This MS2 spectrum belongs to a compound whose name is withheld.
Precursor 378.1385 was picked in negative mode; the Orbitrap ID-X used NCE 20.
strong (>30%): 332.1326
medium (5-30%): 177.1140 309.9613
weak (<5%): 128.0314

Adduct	[M+HCOO]-
Neutral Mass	333.1401
Precursor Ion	C17H18F2N5O3-
Fragments	332.1326 C16H16F2N5O-, 177.1140 C9H13N4-, 128.0314 C6H4F2N-
Neutral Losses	CH2O2 (formic acid from the adduct) to 332.1326
Formula	C16H17F2N5O
Rdbe	10
Groups	urea; benzene ring; piperazine; aryl fluoride
Smiles	Cc1ccc(N2CCN(C(=O)Nc3cc(F)cc(F)c3)CC2)nn1
Name	N-(3,5-difluorophenyl)-4-(6-methylpyridazin-3-yl)piperazine-1-carboxamide
